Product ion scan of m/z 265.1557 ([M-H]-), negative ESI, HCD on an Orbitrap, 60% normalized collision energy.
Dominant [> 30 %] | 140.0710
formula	C14H22N2O3
smiles	O=C(O)C1C2CCC(C2)N1C(=O)NC1CCCCC1
